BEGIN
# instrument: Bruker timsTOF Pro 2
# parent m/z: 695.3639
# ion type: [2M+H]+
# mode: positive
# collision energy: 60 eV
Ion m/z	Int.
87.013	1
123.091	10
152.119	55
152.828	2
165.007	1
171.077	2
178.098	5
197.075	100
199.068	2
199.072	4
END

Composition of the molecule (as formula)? C17H25N5OS. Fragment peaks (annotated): 197.075 C9H13N2OS+, 152.119 C8H14N3+, 123.091 C7H11N2+. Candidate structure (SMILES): Cc1nc(CC(C)C)c(NC(=O)N2CCC(c3c[nH]cn3)CC2)s1.
